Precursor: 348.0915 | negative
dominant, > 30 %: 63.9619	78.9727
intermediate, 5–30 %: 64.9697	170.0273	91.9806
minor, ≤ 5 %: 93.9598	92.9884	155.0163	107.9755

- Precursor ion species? [M-H]-
- Neutral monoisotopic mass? 349.0984
- Formulas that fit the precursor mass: C17H19NO5S (+1.1 ppm), C17H17ClFN3O2 (-1.6 ppm), C8H19ClF2N7O2P (-1.9 ppm), C19H16N3O2P (+2.2 ppm), C18H12FN5O2 (+3.6 ppm); 43 CHNOPSFCl formulas within 5 ppm
- Molecular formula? C17H19NO5S
- For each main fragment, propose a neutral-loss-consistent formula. 170.0273 C7H8NO2S-; 91.9806 CH2NO2S-; 78.9727 HNO2S-; 64.9697 HO2S-; 63.9619 O2S-
- Assigned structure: CC(O)(CNS(=O)(=O)Cc1ccccc1)c1ccc2c(c1)OCO2
- MS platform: Orbitrap ID-X
- CE: NCE 60%
